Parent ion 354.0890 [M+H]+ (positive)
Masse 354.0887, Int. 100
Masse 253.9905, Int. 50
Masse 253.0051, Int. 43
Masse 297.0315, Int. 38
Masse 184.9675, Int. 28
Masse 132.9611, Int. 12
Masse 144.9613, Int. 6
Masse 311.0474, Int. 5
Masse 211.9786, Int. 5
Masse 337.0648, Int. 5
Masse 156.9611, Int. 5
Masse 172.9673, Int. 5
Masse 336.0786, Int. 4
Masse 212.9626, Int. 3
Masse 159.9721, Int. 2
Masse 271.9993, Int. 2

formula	C15H17Cl2N5O
fragments	297.0315 C12H11Cl2N4O+; 253.9905 C10H6Cl2N3O+; 253.0051 C10H7Cl2N4+
rdbe	9
groups	amide; secondary amine; benzene ring; piperazine; aryl chloride
smiles	Cc1nc(C(=O)N2CCNCC2C)nn1-c1c(Cl)cccc1Cl
instrument	Bruker timsTOF Pro 2
collision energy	20/40/60 eV combined
ccs	176.6
